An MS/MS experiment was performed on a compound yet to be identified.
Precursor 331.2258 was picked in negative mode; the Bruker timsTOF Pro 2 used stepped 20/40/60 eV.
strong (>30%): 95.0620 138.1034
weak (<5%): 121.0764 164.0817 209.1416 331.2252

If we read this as [M-H]-, the neutral should be 331.2258 + 1.0073 = 332.2331 Da.
Taking C17H28N6O from the 15 candidates at 10 ppm (+1.9 ppm error, RDBE 7).
Key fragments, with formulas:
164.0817 C8H10N3O-, loss of C9H17N3
138.1034 C7H12N3-, loss of C10H15N3O
121.0764 C7H9N2-, loss of C10H18N4O
95.0620 C5H7N2-, loss of C12H20N4O
Substructures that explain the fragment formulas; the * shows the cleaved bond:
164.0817 *C(=O)NC(C)Cc1cc(C)[nH]n1
138.1034 *NC(C)Cc1cc(C)[nH]n1
121.0764 *C(C)Cc1cc(C)[nH]n1
95.0620 *Cc1cc(C)[nH]n1
The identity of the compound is CCc1nn(C)c(CC)c1CNC(=O)NC(C)Cc1cc(C)[nH]n1, formula C17H28N6O.
